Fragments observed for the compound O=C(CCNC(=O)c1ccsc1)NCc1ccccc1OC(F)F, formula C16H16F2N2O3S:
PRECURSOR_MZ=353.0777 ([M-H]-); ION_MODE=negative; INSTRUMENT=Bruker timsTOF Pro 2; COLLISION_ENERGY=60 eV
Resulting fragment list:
ABUNDANT, 30-100%	122.062,126.003
LESS ABUNDANT, 5-30%	70.031 [C3H4NO-],82.995,93.034 [C6H5O-],93.037,113.037,197.040
